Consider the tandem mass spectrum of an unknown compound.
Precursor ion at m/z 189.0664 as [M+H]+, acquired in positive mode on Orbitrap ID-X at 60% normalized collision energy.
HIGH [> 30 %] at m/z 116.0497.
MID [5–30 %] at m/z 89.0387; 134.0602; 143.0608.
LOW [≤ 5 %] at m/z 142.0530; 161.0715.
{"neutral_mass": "188.0586", "precursor_ion": "C10H9N2O2+", "fragments": "161.0715 C9H9N2O+; 143.0608 C9H7N2+", "neutral_losses": "CO (carbon monoxide) to 161.0715; CH2O2 (formic acid (or H2O + CO)) to 143.0608", "formula": "C10H8N2O2", "rdbe": "8", "groups": "carboxylic acid; aniline nitrogen; benzene ring; pyridine", "smiles": "Nc1c(C(=O)O)ncc2ccccc12", "name": "4-aminoisoquinoline-3-carboxylic acid"}
